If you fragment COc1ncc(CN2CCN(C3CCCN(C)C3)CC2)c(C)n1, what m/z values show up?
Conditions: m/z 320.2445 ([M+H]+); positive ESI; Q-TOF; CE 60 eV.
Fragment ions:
98.097 100 C6H12N+
70.066 11 C4H8N+
96.082 9 C6H10N+
137.072 5 C7H9N2O+
96.045 5
CCS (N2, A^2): 185.5
